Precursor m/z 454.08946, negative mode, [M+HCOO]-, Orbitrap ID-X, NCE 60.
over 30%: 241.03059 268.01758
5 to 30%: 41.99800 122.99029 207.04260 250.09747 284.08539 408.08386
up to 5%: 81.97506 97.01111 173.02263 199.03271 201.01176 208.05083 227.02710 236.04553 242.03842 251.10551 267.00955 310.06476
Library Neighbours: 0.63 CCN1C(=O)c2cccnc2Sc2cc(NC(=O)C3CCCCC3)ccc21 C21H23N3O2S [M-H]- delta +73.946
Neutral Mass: 409.0919
Candidate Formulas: C21H19N3O2S2 (-1.5 ppm), C9H17F6N3O8 (-1.8 ppm), C13H24Cl2F2N3O3P (+3.0 ppm), C14H16F4N5O3P (-3.5 ppm), C21H16FN3O3S (+4.0 ppm); 97 CHNOPSFCl formulas within 5 ppm
Formula: C21H19N3O2S2
Neutral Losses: CH2O2 (formic acid from the adduct) to 408.08386
Rdbe: 14
Smiles: CC(C)N1C(=O)c2cccnc2Sc2cc(NC(=O)Cc3ccsc3)ccc21
